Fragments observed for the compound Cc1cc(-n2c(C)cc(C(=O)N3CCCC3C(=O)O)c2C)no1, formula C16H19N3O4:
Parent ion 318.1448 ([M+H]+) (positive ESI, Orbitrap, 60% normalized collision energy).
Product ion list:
42.0337:7 43.0177:10 54.0336:36 65.0383:15 70.0648:10 79.0539:15 82.0284:42 92.0491:17 93.0569:45 94.0648:15 106.0648:43 117.0571:7 120.0441:41 121.0519:57 122.0597:48 131.0602:14 132.0679:29 133.0758:38 134.0598:11 203.0816:100
